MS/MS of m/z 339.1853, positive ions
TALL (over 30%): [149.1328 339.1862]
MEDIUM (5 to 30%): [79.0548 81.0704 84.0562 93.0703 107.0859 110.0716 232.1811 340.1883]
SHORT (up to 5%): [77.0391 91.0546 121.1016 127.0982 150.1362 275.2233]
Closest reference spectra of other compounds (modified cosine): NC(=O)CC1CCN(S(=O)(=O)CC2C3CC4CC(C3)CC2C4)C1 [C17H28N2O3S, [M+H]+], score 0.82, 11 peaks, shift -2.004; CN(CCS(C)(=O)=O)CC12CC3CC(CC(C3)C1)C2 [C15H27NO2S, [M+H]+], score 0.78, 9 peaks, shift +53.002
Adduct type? [M+H]+
Molecule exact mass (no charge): 338.1776
Which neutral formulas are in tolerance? C16H26N4O2S (+1.1 ppm), C21H23FN2O (-4.2 ppm), C16H23FN4O3 (+7.7 ppm), C13H30N4O2S2 (-8.9 ppm); 35 CHNOPSFCl formulas within 10 ppm
Formula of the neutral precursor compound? C16H26N4O2S
Elucidated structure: C1C2CC3CC(C2)CC1(CS(=O)(=O)NC(C)c1nncn1C)C3
Which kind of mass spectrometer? Bruker timsTOF Pro 2
Collision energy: stepped 20/40/60 eV
CCS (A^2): 184.7
